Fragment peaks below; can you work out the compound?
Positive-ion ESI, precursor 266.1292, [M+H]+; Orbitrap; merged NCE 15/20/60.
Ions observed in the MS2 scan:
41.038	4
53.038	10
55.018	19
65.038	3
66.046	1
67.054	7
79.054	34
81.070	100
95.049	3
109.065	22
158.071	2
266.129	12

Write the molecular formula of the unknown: C16H15N3O. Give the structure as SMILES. c1cc(-c2noc(C3CC3C3CC3)n2)c2cc[nH]c2c1.
